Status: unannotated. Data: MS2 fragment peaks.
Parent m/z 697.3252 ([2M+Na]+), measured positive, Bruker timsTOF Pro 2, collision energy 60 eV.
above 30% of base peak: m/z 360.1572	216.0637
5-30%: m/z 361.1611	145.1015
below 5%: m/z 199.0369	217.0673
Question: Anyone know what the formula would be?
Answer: C21H23NO3
Question: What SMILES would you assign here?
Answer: CC1(NC(=O)CCc2ccccc2C(=O)O)CCCc2ccccc21
